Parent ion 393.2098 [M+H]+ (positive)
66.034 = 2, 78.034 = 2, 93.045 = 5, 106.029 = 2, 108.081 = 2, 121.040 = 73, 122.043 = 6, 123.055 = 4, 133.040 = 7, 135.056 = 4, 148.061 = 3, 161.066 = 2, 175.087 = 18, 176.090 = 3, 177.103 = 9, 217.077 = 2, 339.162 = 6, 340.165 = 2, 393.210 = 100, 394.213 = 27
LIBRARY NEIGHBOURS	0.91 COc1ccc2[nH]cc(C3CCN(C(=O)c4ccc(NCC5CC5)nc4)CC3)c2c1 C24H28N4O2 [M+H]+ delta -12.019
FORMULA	C23H25FN4O
FRAGMENTS	339.162 C19H20FN4O+; 177.103 C10H13N2O+; 175.087 C10H11N2O+; 135.056 C7H7N2O+; 133.040 C7H5N2O+; 123.055 C6H7N2O+; 121.040 C6H5N2O+; 93.045 C5H5N2+
GROUPS	amide, benzene ring, pyridine, indole, piperidine, aryl fluoride
SMILES	O=C(c1ccc(NCC2CC2)nc1)N1CCC(c2c[nH]c3cc(F)ccc23)CC1
INSTRUMENT	Bruker timsTOF Pro 2
COLLISION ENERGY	stepped 20/40/60 eV
CCS	207.8
